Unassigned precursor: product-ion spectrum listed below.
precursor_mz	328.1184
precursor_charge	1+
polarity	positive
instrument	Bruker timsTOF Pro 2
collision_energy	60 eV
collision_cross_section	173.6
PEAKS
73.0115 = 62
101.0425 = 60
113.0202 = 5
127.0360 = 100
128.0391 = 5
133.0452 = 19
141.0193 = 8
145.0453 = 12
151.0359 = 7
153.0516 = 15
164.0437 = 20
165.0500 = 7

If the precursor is [M+H]+, then M = 328.1184 - 1.0073 = 327.1111 Da.
formula_candidates=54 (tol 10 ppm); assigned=C16H19F2NO2S; error=+2.0 ppm; rdbe=7
Annotated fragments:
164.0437 C10H6F2+, loss of C6H14NO2S
153.0516 C9H7F2+, loss of C7H13NO2S
145.0453 C10H6F+, loss of C6H14FNO2S
133.0452 C9H6F+, loss of C7H14FNO2S
127.0360 C7H5F2+, loss of C9H15NO2S
101.0425 C5H9S+, loss of C11H11F2NO2
73.0115 C3H5S+, loss of C13H15F2NO2
Formula C16H19F2NO2S - structure CSC1(C(=O)NC2CCOC2c2ccc(F)c(F)c2)CCC1.
